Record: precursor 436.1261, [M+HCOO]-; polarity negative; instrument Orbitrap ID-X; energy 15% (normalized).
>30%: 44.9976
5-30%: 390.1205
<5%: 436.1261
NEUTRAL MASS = 391.1276
CANDIDATE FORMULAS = C20H25NO3S2 (+0.8 ppm), C11H23ClFN5O7 (+2.3 ppm), C10H26N5O7PS (-3.0 ppm), C23H16F3N3 (-4.4 ppm); 62 CHNOPSFCl formulas within 5 ppm
FORMULA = C20H25NO3S2
FRAGMENTS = 390.1205 C20H24NO3S2-
SMILES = S(C)(=O)(=O)c1ccc(CCC(=O)NCC2(c3cccs3)CCCC2)cc1
